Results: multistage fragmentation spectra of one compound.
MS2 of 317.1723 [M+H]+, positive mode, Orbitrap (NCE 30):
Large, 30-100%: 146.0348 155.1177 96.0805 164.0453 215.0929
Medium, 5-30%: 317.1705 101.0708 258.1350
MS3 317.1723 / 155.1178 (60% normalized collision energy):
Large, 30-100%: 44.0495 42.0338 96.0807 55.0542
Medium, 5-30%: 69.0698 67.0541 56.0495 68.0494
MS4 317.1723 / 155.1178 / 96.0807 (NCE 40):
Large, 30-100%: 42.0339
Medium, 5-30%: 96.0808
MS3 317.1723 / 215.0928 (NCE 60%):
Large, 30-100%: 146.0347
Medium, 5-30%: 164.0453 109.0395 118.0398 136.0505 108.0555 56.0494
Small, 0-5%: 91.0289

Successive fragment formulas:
C15H21N6O2+, minus C7H6N4O gives C8H15N2O+, minus C2H5NO gives C6H10N+
C15H21N6O2+, minus C4H10N2O gives C11H11N4O+
Formula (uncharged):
C15H20N6O2
Output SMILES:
CNC(=O)CN1CCC(NC(=O)c2cnn3cccnc23)CC1
